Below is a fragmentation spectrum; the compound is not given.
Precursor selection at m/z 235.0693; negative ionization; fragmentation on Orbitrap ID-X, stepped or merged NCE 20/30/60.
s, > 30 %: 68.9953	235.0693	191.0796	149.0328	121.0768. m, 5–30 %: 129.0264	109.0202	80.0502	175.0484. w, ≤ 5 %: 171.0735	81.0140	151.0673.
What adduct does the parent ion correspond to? [M-H]-. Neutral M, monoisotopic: 236.0773. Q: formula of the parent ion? C9H10F3N2O2-. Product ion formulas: 191.0796 C8H10F3N2-; 175.0484 C7H6F3N2-; 171.0735 C8H9F2N2-; 149.0328 C5H4F3N2-; 129.0264 C5H3F2N2-; 121.0768 C7H9N2-; 109.0202 C5H2FN2-; 68.9953 CF3-. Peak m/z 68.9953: CF3-. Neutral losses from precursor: CO2 (carbon dioxide) to 191.0796. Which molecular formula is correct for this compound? C9H11F3N2O2. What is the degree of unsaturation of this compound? 4. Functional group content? carboxylic acid; pyrazole; trifluoromethyl. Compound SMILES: Cc1cn(C(C)(C)C(=O)O)nc1C(F)(F)F.
